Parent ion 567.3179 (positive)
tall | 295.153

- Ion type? [2M+Na]+
- Which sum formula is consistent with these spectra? C15H20N4O
- Which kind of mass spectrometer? Bruker timsTOF Pro 2
- Collision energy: 20 eV
- Collision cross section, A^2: 246.1
